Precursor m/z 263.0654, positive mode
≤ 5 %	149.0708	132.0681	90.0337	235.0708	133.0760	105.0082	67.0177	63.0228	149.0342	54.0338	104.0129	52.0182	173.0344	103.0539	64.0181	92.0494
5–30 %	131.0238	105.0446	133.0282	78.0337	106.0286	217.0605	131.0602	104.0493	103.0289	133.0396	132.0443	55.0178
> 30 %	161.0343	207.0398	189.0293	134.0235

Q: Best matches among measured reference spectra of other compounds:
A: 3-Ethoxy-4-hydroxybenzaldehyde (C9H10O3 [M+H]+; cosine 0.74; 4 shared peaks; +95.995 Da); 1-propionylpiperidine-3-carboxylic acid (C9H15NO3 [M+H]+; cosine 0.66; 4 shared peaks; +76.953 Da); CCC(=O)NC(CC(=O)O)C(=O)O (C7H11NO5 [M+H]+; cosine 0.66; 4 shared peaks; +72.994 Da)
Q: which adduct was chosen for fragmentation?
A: [M+H]+
Q: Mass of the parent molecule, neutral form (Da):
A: 262.0590
Q: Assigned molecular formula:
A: C12H10N2O5
Q: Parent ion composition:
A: C12H11N2O5+
Q: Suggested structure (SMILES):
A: CCn1nc(C(=O)O)c(=O)c2cc3c(cc21)OCO3
Q: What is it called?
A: cinoxacin
Q: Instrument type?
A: Orbitrap ID-X
Q: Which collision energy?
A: NCE 60
